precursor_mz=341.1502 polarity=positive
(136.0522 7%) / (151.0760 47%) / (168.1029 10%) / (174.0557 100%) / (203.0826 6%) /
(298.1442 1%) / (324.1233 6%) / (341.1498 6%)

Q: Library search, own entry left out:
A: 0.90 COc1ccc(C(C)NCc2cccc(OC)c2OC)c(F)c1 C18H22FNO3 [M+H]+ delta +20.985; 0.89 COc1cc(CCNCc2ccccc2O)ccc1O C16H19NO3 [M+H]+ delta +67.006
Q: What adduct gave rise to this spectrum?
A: [M+H]+
Q: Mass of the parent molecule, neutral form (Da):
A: 340.1423
Q: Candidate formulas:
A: C13H26Cl2N4O2 (-1.1 ppm), C12H17F5N6 (-1.7 ppm), C19H20N2O4 (+1.8 ppm), C17H22F2N2OS (+2.4 ppm); 60 CHNOPSFCl formulas within 10 ppm
Q: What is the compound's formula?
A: C19H20N2O4
Q: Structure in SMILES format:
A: N(Cc1cccc(OC)c1OC)C(=O)c1c[nH]c2ccc(OC)cc12
Q: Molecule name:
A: N-[(2,3-dimethoxyphenyl)methyl]-5-methoxy-1H-indole-3-carboxamide
Q: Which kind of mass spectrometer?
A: Bruker timsTOF Pro 2
Q: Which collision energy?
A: 20 eV
Q: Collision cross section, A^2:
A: 183.8
